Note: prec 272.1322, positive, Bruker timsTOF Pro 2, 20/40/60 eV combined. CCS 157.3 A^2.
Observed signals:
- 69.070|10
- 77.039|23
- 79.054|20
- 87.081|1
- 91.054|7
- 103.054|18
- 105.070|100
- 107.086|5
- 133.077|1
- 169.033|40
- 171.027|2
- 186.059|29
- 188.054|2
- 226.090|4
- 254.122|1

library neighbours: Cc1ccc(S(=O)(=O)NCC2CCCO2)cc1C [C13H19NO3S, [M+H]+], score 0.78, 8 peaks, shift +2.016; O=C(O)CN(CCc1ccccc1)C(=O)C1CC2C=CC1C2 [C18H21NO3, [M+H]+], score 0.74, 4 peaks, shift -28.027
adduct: [M+H]+
candidate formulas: C13H21NO3S (+2.6 ppm), C9H20F2N3O2P (-4.4 ppm), C14H14FN5 (+5.9 ppm), C7H22N5O2PS (+6.4 ppm); 15 CHNOPSFCl formulas within 10 ppm
formula: C13H21NO3S
smiles: CCC(CCO)NS(=O)(=O)c1cc(C)ccc1C
